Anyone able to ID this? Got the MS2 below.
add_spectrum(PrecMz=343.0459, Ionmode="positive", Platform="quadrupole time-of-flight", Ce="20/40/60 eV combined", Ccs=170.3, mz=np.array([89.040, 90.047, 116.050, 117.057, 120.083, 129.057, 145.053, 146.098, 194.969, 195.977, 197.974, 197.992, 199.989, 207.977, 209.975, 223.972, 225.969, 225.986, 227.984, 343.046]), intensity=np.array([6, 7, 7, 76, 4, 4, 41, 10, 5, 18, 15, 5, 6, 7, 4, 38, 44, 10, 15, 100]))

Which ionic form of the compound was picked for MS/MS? [M+H]+. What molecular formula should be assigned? C14H16BrFN2O2. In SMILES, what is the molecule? O=C(c1cc(Br)cnc1C1CC1)N1CCC(F)(CO)C1.
